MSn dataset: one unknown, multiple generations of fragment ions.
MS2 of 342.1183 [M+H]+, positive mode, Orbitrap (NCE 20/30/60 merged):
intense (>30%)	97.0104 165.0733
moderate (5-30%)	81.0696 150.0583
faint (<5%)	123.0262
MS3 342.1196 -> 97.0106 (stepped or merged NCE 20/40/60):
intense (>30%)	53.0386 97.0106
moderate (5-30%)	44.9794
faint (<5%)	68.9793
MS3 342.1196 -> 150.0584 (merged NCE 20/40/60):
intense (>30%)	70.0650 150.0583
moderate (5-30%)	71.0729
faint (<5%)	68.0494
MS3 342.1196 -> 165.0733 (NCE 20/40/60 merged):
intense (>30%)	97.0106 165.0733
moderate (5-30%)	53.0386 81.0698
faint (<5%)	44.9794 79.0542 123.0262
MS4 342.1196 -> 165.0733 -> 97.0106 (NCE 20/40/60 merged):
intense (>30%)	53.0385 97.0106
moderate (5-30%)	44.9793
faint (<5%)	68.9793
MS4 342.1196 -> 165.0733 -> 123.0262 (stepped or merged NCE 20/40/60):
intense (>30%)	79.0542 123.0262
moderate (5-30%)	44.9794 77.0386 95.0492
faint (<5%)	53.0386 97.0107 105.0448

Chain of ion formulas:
C16H24NO3S2+ -(C11H19NO3S)-> C5H5S+
C16H24NO3S2+ -(C11H12OS)-> C5H12NO2S+
C16H24NO3S2+ -(C6H11NO3S)-> C10H13S+ -(C5H8)-> C5H5S+
C16H24NO3S2+ -(C6H11NO3S)-> C10H13S+ -(C3H6)-> C7H7S+
Chemical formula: C16H23NO3S2. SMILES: CS(=O)(=O)C1CCN(C(=O)C2(c3cccs3)CCCCC2)C1.
